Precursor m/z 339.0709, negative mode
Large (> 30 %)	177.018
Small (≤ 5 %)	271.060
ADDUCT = [M-H]-
FORMULA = C15H16O9
NP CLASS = Shikimates and Phenylpropanoids; Coumarins; Simple coumarins
SMILES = O=c1ccc2cc(O)c(OC3OC(CO)C(O)C(O)C3O)cc2o1
NAME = Cichoriin
REPORTED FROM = Taraxacum officinale, Cichorium intybus, Fraxinus ornus, Fraxinus insularis and others
INSTRUMENT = Orbitrap ID-X
COLLISION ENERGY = NCE 30
